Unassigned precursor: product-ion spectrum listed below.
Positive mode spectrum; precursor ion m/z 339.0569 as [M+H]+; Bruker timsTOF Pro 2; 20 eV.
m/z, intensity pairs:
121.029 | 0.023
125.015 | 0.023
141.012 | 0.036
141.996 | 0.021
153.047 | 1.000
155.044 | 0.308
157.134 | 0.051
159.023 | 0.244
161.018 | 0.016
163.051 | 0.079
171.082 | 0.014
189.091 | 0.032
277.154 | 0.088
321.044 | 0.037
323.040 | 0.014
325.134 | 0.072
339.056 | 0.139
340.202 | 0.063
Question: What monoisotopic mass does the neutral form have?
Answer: 338.0492
Question: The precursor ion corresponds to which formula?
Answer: C15H16ClN2O3S+
Question: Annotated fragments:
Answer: 321.044 C15H14ClN2O2S+; 153.047 C9H10Cl+; 141.012 C5H5N2OS+
Question: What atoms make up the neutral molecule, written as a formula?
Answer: C15H15ClN2O3S
Question: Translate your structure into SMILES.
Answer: CC(C)(C(=O)NCc1nc(C(=O)O)cs1)c1ccc(Cl)cc1
